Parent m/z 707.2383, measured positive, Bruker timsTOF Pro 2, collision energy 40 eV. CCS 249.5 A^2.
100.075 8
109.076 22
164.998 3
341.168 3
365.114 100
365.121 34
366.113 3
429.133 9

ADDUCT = [2M+Na]+
NEUTRAL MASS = 342.1249
FORMULA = C15H22N2O5S
FRAGMENTS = 365.114 C15H22N2NaO5S+, 109.076 C6H9N2+, 100.075 C5H10NO+
RDBE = 6
GROUPS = amide, methoxy, sulfonamide, benzene ring, piperidine
SMILES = COc1ccc(OC)c(S(=O)(=O)NC2CCN(C(C)=O)CC2)c1
